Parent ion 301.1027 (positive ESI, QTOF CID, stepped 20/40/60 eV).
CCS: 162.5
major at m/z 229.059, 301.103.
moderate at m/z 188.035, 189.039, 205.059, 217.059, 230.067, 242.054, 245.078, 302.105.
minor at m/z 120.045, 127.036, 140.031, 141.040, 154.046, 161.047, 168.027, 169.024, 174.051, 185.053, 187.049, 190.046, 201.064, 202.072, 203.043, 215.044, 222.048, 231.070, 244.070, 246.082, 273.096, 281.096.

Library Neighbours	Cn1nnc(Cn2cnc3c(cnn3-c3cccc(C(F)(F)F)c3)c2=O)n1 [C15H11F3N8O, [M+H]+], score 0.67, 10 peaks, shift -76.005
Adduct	[M+H]+
Candidate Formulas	C15H21ClO2S (+1.1 ppm), C11H11F3N6O (+2.6 ppm), C13H17FN2O3S (+3.4 ppm), C10H21FN2O3S2 (-7.8 ppm), C13H20ClF3S (+9.3 ppm); 49 CHNOPSFCl formulas within 10 ppm
Formula	C11H11F3N6O
Neutral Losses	FH (hydrogen fluoride) to 281.096
Smiles	Cn1nnc(Cn2nc(C3CC3)cc(C(F)(F)F)c2=O)n1
Name	6-cyclopropyl-2-[(2-methyl-2H-1,2,3,4-tetrazol-5-yl)methyl]-4-(trifluoromethyl)-2,3-dihydropyridazin-3-one
